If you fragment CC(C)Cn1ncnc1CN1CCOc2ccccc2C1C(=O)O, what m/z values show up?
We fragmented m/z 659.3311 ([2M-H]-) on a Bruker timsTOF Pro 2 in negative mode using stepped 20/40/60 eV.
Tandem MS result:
82.042 66 C3H4N3-
97.077 4
138.104 32 C7H12N3-
285.174 15 C16H21N4O-
329.162 100 C17H21N4O3-
CCS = 249.8
